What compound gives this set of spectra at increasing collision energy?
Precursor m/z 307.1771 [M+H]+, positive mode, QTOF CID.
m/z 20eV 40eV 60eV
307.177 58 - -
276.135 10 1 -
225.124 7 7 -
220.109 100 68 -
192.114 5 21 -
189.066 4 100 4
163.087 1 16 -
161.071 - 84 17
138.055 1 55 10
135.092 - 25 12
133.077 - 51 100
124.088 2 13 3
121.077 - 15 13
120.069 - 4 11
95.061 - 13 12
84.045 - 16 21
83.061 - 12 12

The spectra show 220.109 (C11H14N3O2+) as the strongest signal at low energy, with 133.077 (C8H9N2+) taking its place at high energy.
{"fragments": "220.109 C11H14N3O2+, 192.114 C10H14N3O+, 189.066 C10H9N2O2+, 163.087 C9H11N2O+, 161.071 C9H9N2O+, 138.055 C7H8NO2+, 135.092 C8H11N2+, 133.077 C8H9N2+", "formula": "C15H22N4O3", "smiles": "CN1C(=O)CCC(C(=O)N2CCCCO2)C1c1nccn1C"}
